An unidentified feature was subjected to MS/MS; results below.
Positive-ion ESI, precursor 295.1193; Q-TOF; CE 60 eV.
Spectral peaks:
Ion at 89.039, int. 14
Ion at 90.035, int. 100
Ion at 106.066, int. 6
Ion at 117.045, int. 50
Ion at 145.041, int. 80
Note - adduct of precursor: [M+H]+
What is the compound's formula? C16H14N4O2
Structure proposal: NC(=O)Cc1ccc(NC(=O)c2n[nH]c3ccccc23)cc1
